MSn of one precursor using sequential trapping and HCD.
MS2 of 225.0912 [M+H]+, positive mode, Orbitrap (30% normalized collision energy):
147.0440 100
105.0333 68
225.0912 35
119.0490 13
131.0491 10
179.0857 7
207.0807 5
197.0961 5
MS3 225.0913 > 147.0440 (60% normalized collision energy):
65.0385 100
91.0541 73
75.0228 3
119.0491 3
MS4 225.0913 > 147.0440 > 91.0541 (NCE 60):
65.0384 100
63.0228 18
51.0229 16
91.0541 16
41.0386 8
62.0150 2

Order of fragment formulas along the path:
C15H13O2+ -(C6H6)-> C9H7O2+ -(C2O2)-> C7H7+
Question: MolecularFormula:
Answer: C15H12O2
Question: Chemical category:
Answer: Chalcones and dihydrochalcones
Question: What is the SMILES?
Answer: C(=CC(=O)c1ccccc1)c1ccc(O)cc1
Question: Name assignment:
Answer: 4-Hydroxychalcone
